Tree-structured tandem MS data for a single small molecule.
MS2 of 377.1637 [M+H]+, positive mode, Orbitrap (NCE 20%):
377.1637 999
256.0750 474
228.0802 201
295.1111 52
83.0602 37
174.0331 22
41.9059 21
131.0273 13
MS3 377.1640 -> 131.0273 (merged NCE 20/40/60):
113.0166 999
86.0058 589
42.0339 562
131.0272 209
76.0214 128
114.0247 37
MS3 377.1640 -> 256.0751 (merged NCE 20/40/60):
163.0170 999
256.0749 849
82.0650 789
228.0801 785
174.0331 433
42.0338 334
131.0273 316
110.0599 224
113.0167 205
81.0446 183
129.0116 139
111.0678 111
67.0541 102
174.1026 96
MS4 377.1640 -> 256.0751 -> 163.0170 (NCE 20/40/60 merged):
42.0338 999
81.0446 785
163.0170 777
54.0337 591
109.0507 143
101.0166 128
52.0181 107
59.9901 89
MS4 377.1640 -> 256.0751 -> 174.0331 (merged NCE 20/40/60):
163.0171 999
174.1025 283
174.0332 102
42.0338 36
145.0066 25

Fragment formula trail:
C18H25N4O3S+ -(C8H11N)-> C10H14N3O3S+ -(C5H6O)-> C5H8N3O2S+
- Best-fit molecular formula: C18H24N4O3S
- Identify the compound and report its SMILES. Cn1cnc(S(=O)(=O)N2CCC(C(=O)NCCc3ccccc3)CC2)c1
